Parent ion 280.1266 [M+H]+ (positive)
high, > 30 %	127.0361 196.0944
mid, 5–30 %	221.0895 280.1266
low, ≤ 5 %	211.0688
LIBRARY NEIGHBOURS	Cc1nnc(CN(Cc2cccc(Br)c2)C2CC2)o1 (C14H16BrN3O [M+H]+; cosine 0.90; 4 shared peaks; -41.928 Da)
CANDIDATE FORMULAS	C9H13N9O2 (+0.4 ppm), C11H16F3N3O2 (-0.5 ppm), C14H15F2N3O (+3.6 ppm), C11H22ClN3OS (+7.6 ppm), C11H19F2N3OS (-8.5 ppm); 19 CHNOPSFCl formulas within 10 ppm
FORMULA	C14H15F2N3O
FRAGMENTS	196.0944 C11H12F2N+, 127.0361 C7H5F2+
GROUPS	tertiary amine, benzene ring, aryl fluoride
SMILES	Cc1nnc(CN(Cc2ccc(F)cc2F)C2CC2)o1
NAME	N-[(2,4-difluorophenyl)methyl]-N-[(5-methyl-1,3,4-oxadiazol-2-yl)methyl]cyclopropanamine
INSTRUMENT	Bruker timsTOF Pro 2
COLLISION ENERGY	20 eV
